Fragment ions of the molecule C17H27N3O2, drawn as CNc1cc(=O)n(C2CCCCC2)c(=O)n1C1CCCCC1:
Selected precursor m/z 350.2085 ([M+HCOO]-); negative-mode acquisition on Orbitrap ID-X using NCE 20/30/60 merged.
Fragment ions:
# mz  height  ion
44.998  26
54.034  132
97.040  33
122.097  175
179.118  171  C10H15N2O-
222.124  263  C11H16N3O2-
304.202  999  C17H26N3O2-
